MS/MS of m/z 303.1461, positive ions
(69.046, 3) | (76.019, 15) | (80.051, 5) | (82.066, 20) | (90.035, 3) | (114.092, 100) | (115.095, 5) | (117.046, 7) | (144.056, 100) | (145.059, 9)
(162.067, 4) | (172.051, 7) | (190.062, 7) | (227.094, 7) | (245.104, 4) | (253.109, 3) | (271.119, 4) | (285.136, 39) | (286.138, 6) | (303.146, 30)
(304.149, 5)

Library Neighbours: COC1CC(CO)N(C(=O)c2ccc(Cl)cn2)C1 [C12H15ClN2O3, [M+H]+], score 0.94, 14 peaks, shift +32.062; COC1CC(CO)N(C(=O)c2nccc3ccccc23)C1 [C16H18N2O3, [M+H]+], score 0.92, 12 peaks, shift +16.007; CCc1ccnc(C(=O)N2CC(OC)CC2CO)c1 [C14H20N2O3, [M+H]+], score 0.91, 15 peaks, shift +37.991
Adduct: [M+H]+
Candidate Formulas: C10H21F3N4OS (0.0 ppm), C7H20ClFN8O2 (+2.1 ppm), C14H26Cl2F2 (+2.8 ppm), C15H18N4O3 (+3.1 ppm), C10H24F2N4S2 (-7.4 ppm); 32 CHNOPSFCl formulas within 10 ppm
Formula: C15H18N4O3
Fragments: 285.136 C15H17N4O2+; 144.056 C8H6N3+; 114.092 C6H12NO+; 82.066 C5H8N+; 76.019 C5H2N+
Neutral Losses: H2O (water) to 285.136
Groups: amide, alcohol, methoxy, pyridine, pyrrolidine, pyrazole
Name: [(2S,4R)-4-methoxy-1-[4-(1H-pyrazol-1-yl)pyridine-2-carbonyl]pyrrolidin-2-yl]methanol
Smiles: c1ccnn1-c1ccnc(C(=O)N2CC(OC)CC2CO)c1
Instrument: Bruker timsTOF Pro 2
Collision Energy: stepped 20/40/60 eV
Ccs: 169.8
